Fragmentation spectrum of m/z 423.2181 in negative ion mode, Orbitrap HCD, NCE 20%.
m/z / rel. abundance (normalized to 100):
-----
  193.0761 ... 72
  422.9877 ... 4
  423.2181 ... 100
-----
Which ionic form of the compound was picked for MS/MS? [M-H]-
What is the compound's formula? C27H28N4O
Proposed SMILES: O=C(NCc1ccccc1)C(C1CCNCC1)n1c(-c2ccccc2)nc2ccccc21
